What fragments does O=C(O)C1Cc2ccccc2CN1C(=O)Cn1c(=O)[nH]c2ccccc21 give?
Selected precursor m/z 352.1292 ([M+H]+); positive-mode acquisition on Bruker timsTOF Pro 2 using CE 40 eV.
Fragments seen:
| m/z | rel. int. |
|---|---|
| 147.056 | 100 |
| 132.081 | 61 |
| 119.061 | 22 |
| 130.065 | 8 |
| 178.086 | 6 |
CCS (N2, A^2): 181.1
